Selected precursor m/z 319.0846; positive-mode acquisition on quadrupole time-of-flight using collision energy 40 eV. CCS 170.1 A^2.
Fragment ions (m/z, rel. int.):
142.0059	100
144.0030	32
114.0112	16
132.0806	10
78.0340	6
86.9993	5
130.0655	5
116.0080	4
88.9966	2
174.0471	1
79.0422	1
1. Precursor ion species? [M+H]+
2. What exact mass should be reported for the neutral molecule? 318.0771
3. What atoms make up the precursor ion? C16H16ClN2O3+
4. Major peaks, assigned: 142.0059 C6H5ClNO+; 132.0806 C9H10N+; 114.0112 C5H5ClN+
5. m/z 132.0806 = C9H10N+
6. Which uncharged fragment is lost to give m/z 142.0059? C10H11NO2
7. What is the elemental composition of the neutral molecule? C16H15ClN2O3
8. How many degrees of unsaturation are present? 10
9. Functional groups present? carboxylic acid, amide, benzene ring, aryl chloride
10. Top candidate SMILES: C1(C(=O)O)Cc2ccccc2CN1C(=O)c1cc(Cl)cn1C
11. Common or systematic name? 2-(4-chloro-1-methyl-1H-pyrrole-2-carbonyl)-1,2,3,4-tetrahydroisoquinoline-3-carboxylic acid
